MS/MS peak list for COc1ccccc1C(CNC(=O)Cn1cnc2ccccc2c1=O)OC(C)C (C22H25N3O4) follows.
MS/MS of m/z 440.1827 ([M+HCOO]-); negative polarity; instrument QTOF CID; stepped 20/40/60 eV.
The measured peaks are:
m/e = 102.035 131.061 145.040 159.056 159.080 394.181
rel. int. = 104 260 242 362 81 1000
assignment = - [C8H7N2-] [C8H5N2O-] [C9H7N2O-] [C11H11O-] [C22H24N3O4-]
